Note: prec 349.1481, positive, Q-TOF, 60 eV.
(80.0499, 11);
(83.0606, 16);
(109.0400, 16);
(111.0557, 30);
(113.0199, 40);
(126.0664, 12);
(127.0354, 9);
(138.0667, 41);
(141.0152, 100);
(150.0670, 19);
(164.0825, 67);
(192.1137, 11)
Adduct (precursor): [M+H]+. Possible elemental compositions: C10H18F2N10S (+1.0 ppm), C17H18F2N4O2 (+3.0 ppm), C16H22F2O6 (+6.8 ppm); 71 CHNOPSFCl formulas within 10 ppm. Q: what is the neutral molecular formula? C17H18F2N4O2. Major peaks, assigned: 141.0152 C7H3F2O+; 138.0667 C6H8N3O+; 113.0199 C6H3F2+; 111.0557 C5H7N2O+; 83.0606 C4H7N2+. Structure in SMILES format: Cn1ccnc(N2CCCC(NC(=O)c3cccc(F)c3F)C2)c1=O.
